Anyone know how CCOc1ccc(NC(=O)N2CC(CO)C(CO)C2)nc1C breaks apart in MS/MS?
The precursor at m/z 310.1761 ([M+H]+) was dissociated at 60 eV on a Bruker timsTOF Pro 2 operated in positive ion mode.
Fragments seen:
77.0387 2 C6H5+
80.0500 23 C5H6N+
81.0335 2 C5H5O+
90.0339 5 C6H4N+
96.0811 6 C6H10N+
108.0447 100 C6H6NO+
126.0556 3 C6H8NO2+
132.1021 2 C6H14NO2+
150.0432 2 C7H6N2O2+
151.0506 74 C7H7N2O2+
179.0821 6 C9H11N2O2+
